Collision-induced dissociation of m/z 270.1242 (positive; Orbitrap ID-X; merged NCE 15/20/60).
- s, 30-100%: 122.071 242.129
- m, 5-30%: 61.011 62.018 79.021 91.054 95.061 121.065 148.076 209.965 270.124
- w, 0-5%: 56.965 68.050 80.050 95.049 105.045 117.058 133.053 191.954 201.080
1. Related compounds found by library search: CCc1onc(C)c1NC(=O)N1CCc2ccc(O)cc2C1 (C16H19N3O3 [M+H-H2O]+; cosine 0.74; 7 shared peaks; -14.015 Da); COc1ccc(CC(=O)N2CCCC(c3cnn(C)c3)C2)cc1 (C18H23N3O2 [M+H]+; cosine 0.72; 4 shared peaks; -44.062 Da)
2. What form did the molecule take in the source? [M+H-H2O]+
3. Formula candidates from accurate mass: C10H20F3N3OS (-1.5 ppm), C15H17N3O3 (+1.7 ppm), C12H18FN3O4 (-2.3 ppm), C13H19F2N3S (+2.5 ppm), C10H18ClN7O (+4.7 ppm); 14 CHNOPSFCl formulas within 5 ppm
4. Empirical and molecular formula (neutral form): C15H17N3O3
5. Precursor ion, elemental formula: C15H16N3O2+
6. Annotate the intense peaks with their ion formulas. 242.129 C14H16N3O+; 122.071 C6H8N3+; 121.065 C8H9O+
7. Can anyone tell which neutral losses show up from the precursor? CO (carbon monoxide) to 242.129
8. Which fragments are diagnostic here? 91.054 = benzyl/tropylium
9. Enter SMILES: COc1cccc(C(O)C(=O)N2CCc3cn[nH]c3C2)c1
